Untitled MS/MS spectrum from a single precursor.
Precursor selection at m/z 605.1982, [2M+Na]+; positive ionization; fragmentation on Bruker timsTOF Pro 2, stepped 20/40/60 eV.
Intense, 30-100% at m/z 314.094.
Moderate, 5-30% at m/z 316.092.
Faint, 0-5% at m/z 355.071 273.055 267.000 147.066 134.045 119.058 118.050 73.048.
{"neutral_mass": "291.1041", "precursor_ion": "C28H34N6NaO4S2+", "fragments": "314.094 C14H17N3NaO2S+", "formula": "C14H17N3O2S", "rdbe": "8", "groups": "aniline nitrogen, sulfonamide, benzene ring, imidazole", "smiles": "C=CCN(c1ccccc1)S(=O)(=O)c1cn(C)c(C)n1"}
